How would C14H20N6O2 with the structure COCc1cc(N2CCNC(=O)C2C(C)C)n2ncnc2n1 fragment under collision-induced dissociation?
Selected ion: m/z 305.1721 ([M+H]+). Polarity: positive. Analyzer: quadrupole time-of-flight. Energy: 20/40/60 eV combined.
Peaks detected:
- low [0-5%]: 206.105	223.131	95.036	121.052	123.056	277.178	149.070	174.078	179.119	217.084
- mid [5-30%]: 126.092	180.089	83.050	249.110	148.062
- high [30-100%]: 305.173
Ion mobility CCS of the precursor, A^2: 172.7
